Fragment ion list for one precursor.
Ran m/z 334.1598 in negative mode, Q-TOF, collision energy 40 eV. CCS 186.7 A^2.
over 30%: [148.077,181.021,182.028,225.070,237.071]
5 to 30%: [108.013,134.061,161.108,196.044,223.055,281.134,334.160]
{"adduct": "[M-H]-", "formula": "C17H25N3O2S", "smiles": "CCNS(=O)(=O)c1ccc2c(c1)N(CC(C)(C)CCC#N)CC2"}
